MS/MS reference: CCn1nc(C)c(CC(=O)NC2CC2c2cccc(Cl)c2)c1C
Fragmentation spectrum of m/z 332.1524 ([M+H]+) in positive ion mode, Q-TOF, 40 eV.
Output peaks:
109.0763 56 C6H9N2+
115.0547 9 C9H7+
116.0624 10 C9H8+
123.0921 6 C7H11N2+
137.1077 100 C8H13N2+
151.0313 8 C9H8Cl+
165.1029 10 C9H13N2O+
332.1536 5 C18H23ClN3O+
Ion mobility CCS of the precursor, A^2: 188.8
